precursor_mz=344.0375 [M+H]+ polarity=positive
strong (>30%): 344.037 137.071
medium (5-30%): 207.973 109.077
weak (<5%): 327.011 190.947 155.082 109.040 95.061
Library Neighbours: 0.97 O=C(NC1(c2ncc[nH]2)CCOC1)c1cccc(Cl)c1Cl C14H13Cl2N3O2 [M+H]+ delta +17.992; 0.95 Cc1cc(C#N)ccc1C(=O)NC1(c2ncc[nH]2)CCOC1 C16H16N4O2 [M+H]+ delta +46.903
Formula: C14H12Cl2FN3O2
Fragments: 207.973 C7H5Cl2FNO+, 190.947 C7H2Cl2FO+, 137.071 C7H9N2O+, 109.077 C6H9N2+
Smiles: O=C(NC1(c2ncc[nH]2)CCOC1)c1cc(F)c(Cl)cc1Cl
Instrument: Bruker timsTOF Pro 2
Collision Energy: 20 eV
Ccs: 174.0
